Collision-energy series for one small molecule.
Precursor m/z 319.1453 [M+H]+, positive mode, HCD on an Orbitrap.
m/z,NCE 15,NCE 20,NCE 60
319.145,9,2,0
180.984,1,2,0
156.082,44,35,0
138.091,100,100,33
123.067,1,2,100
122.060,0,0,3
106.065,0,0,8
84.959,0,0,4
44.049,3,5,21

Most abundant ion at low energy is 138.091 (C8H12NO+); at high energy it is 123.067 (C7H9NO+).
FRAGMENTS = 156.082 C8H11FNO+; 138.091 C8H12NO+; 123.067 C7H9NO+; 44.049 C2H6N+
FORMULA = C17H19FN2O3
SMILES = COc1ccc(C)cc1NC(=O)NCCOc1ccc(F)cc1
